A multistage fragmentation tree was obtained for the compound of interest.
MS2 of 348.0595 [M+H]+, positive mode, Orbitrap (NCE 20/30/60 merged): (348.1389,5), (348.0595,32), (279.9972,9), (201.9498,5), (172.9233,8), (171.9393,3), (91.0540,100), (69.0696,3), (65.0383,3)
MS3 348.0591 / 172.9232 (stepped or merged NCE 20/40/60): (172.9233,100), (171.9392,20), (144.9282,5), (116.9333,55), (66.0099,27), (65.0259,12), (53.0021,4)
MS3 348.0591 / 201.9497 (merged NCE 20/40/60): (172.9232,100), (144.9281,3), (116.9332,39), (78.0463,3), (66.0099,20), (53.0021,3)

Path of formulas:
C17H19BrNO2+, minus C12H17N gives C5H2BrO2+
C17H19BrNO2+, minus C11H14 gives C6H5BrNO2+
formula	C17H18BrNO2
smiles	O=C(c1ccc(Br)o1)N(Cc1ccccc1)CC1CCC1
name	N-benzyl-5-bromo-N-(cyclobutylmethyl)-2-furamide
